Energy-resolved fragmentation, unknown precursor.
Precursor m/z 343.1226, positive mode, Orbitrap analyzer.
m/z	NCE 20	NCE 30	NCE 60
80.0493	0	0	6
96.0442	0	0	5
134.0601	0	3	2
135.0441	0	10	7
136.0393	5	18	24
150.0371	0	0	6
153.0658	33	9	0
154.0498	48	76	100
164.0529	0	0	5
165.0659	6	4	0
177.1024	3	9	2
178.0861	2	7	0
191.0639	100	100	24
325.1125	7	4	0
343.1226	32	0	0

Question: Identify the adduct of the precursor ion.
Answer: [M+H]+
Question: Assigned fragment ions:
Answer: 191.0639 C10H11N2S+; 153.0658 C7H9N2O2+; 136.0393 C7H6NO2+
Question: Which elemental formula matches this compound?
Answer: C17H18N4O2S
Question: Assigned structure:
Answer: Cn1cc(-c2ccc(CCNC(=O)c3cccn(C)c3=O)s2)cn1
